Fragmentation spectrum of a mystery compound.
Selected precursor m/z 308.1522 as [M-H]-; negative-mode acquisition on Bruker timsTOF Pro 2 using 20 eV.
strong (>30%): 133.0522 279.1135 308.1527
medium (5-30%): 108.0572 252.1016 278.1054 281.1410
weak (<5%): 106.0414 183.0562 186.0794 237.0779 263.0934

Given [M-H]-, one obtains M = 308.1522 + 1.0073 = 309.1595 Da.
10 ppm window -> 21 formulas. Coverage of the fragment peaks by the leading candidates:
C9H21ClFN9 +0.7 ppm, 54%
C17H19N5O +1.7 ppm, 100%
C14H20FN5O2 -2.0 ppm, 96%
C15H24N3O2P -3.7 ppm, 54%
C12H19F4N5 +5.9 ppm, 56%
The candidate C17H19N5O wins on explained fragment intensity; error +1.7 ppm, RDBE 11.
Candidate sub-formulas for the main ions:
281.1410 C16H17N4O-, loss of hydrogen cyanide (CHN)
279.1135 C15H13N5O-, loss of C2H5
278.1054 C15H12N5O-, loss of C2H6
263.0934 C15H11N4O-, loss of C2H7N
252.1016 C14H12N4O-, loss of C3H6N
186.0794 C9H8N5-, loss of C8H10O
133.0522 C6H5N4-, loss of C11H13NO
Observed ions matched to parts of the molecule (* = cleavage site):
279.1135 *Oc1ccc(C2CC2Nc2ccc3nnc(C)n3n2)cc1
278.1054 *Oc1ccc(C2CC2Nc2ccc3nnc(C)n3n2)cc1
186.0794 *C1CC1Nc1ccc2nnc(C)n2n1
133.0522 *c1ccc2nnc(C)n2n1
The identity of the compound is CCOc1ccc(C2CC2Nc2ccc3nnc(C)n3n2)cc1, formula C17H19N5O.
